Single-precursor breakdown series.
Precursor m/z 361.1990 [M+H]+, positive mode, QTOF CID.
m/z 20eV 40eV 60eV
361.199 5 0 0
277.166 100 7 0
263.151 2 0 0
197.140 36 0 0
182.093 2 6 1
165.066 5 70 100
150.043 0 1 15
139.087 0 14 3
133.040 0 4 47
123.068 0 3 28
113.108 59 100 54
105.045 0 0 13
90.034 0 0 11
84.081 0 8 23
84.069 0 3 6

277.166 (C14H21N4O2+) is most intense at low collision energy but is overtaken by 165.066 (C8H9N2O2+) at high collision energy.
Elemental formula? C17H24N6O3
Any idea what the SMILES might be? COc1cc(CNC(=O)N2CCN(C(C)c3nc(C)no3)CC2)ccn1
Name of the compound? N-[(2-methoxypyridin-4-yl)methyl]-4-[1-(3-methyl-1,2,4-oxadiazol-5-yl)ethyl]piperazine-1-carboxamide
